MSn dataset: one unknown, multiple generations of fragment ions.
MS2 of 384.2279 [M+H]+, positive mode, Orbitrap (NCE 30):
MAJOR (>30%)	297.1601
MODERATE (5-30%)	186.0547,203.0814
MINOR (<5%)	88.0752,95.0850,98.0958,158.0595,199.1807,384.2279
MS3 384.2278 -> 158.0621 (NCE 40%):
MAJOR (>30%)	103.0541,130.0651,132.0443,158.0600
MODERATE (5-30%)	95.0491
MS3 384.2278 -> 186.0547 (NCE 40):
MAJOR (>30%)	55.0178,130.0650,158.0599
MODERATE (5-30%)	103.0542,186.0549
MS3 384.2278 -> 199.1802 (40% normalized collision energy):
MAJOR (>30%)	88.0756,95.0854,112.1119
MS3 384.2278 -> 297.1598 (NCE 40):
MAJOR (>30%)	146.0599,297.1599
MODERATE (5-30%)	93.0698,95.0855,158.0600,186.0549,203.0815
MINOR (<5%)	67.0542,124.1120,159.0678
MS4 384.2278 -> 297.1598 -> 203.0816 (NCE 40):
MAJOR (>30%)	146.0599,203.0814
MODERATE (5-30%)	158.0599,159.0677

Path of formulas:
C22H30N3O3+ -(C11H22N2O)-> C11H8NO2+
C22H30N3O3+ -(C11H7NO2)-> C11H23N2O+
C22H30N3O3+ -(C4H9NO)-> C18H21N2O2+ -(C7H10)-> C11H11N2O2+
{"formula": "C22H29N3O3", "smiles": "O=C(Cn1ccc(=O)c2ccccc21)NCC1(N2CCOCC2)CCCCC1"}
